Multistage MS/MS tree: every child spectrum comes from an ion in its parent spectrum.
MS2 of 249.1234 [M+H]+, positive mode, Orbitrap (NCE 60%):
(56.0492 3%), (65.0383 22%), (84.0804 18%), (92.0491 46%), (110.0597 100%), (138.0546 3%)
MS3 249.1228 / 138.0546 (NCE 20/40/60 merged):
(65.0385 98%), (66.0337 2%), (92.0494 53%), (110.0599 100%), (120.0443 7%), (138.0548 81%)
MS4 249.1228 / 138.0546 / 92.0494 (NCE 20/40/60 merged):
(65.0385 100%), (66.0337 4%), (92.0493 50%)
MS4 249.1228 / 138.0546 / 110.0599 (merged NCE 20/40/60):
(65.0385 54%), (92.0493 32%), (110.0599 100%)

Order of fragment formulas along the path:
C13H17N2O3+, minus C6H9NO gives C7H8NO2+, minus CH2O2 gives C6H6N+
C13H17N2O3+, minus C6H9NO gives C7H8NO2+, minus CO gives C6H8NO+
Q: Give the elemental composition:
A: C13H16N2O3
Q: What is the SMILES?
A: Cc1cccc(C(=O)N2CCCCC2C(=O)O)n1
Q: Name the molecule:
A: 1-(6-methylpyridine-2-carbonyl)piperidine-2-carboxylic acid
